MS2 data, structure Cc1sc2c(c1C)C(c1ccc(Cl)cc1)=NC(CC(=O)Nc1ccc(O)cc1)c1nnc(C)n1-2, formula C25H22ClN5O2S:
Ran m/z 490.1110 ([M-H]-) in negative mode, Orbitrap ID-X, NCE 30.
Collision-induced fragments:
<peaks>
picco 490.1093: 92 = C25H21ClN5O2S-
picco 456.1210: 23
picco 355.0775: 85 = C18H16ClN4S-
picco 353.0617: 33 = C18H14ClN4S-
picco 341.0616: 79
picco 340.0540: 100
picco 339.0463: 57
picco 321.0900: 53
picco 300.0241: 63
picco 245.1035: 8 = C12H13N4O2-
picco 243.0699: 13
picco 218.0753: 8 = C11H12N3S-
picco 189.0779: 22
picco 134.0246: 34 = C7H4NO2-
picco 108.0452: 14 = C6H6NO-
picco 82.0410: 10 = C3H4N3-
</peaks>
